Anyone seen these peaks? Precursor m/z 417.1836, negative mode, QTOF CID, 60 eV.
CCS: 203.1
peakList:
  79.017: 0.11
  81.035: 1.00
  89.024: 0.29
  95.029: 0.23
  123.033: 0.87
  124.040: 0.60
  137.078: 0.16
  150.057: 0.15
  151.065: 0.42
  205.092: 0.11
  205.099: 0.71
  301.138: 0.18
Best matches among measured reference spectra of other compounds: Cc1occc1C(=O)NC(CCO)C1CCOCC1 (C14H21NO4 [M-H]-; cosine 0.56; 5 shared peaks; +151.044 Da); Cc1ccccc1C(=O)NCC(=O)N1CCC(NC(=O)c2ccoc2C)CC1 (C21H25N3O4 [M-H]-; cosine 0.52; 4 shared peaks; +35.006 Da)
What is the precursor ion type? [M+HCOO]-
Exact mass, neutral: 372.1849
Neutral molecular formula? C21H25FN2O3
Putative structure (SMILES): Cc1occc1C(=O)NC1CCN(C(=O)C(C)(C)c2cccc(F)c2)CC1
